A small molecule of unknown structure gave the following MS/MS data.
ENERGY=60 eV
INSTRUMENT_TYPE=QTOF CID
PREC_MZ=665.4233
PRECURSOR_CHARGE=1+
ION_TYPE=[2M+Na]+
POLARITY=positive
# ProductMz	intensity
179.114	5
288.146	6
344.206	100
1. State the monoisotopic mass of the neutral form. 321.2165
2. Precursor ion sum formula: C32H54N10NaO4+
3. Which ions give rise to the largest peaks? 344.206 C16H27N5NaO2+, 288.146 C14H18N5O2+
4. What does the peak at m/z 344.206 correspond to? C16H27N5NaO2+
5. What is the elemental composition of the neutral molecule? C16H27N5O2
6. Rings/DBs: 6
7. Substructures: lactam, urea, pyrazole
8. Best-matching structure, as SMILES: CCCN1CCCN(C(=O)Nc2cnn(C(C)(C)C)c2)CC1=O
